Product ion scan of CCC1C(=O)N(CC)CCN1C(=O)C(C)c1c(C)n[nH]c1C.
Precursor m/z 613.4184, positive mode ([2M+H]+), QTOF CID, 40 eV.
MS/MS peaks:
<mass>307.214 222.161 157.134 123.092</mass>
<y>100 3 4 14</y>
<ann>"C16H27N4O2+" "C12H20N3O+" "C8H17N2O+" "C7H11N2+"</ann>
